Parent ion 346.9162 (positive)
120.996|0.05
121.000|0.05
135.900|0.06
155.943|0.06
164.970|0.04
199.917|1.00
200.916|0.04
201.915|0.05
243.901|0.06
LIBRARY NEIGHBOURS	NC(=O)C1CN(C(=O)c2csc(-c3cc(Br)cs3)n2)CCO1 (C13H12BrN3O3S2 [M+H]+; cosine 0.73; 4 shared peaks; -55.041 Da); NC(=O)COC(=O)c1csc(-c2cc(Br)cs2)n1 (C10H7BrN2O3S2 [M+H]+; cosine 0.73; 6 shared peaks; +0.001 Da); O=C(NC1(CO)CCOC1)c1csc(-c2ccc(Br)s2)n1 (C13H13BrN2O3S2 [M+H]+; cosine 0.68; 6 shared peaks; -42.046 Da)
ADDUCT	[M+H]+
FORMULA	C10H7BrN2O3S2
PRECURSOR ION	C10H8BrN2O3S2+
NAME	carbamoylmethyl 2-(5-bromothiophen-2-yl)-1,3-thiazole-4-carboxylate
SMILES	NC(=O)COC(=O)c1csc(-c2ccc(Br)s2)n1
INSTRUMENT	Bruker timsTOF Pro 2
COLLISION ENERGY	60 eV
CCS	160.4
